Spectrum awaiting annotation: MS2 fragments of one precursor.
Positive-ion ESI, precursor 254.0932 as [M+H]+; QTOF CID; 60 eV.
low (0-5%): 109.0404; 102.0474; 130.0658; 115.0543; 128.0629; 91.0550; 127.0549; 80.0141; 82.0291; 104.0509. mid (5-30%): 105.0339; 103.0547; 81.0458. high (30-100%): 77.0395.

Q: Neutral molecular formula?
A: C14H11N3O2
Q: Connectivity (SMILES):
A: O=c1cccnn1Cc1cc(-c2ccccc2)on1
